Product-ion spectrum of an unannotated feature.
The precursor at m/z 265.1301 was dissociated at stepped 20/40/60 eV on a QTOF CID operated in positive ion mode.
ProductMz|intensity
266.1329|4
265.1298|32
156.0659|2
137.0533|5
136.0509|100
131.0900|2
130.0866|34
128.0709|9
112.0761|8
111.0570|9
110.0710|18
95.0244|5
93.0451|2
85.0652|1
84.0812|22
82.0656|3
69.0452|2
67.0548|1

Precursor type [M+H]+; M(neutral) = 265.1301 - 1.0073 = 264.1228 Da.
Entry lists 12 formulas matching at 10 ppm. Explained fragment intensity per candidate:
C12H16N4O3 +2.2 ppm, 95%
C10H21N2O4P -4.1 ppm, 92%
C11H21ClN2O3 -4.7 ppm, 87%
C10H13FN8 -7.2 ppm, 72%
The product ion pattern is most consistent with C12H16N4O3 (mass error +2.2 ppm, RDBE 7).
Assign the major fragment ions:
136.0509 C6H6N3O+, loss of C6H11NO2
130.0866 C6H12NO2+, loss of C6H5N3O
111.0570 C5H7N2O+, loss of C7H10N2O2
110.0710 C5H8N3+, loss of C7H9NO3
84.0812 C5H10N+, loss of C7H7N3O3
Fragments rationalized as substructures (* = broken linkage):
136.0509 *C(=O)Nc1ccnc(C)n1
130.0866 *N1CCC(C)(C(=O)O)C1
110.0710 *Nc1ccnc(C)n1
84.0812 *N1CCC(*)(C)C1
The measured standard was 3-methyl-1-[(2-methylpyrimidin-4-yl)carbamoyl]pyrrolidine-3-carboxylic acid (C12H16N4O3), SMILES Cc1nccc(NC(=O)N2CCC(C)(C(=O)O)C2)n1.
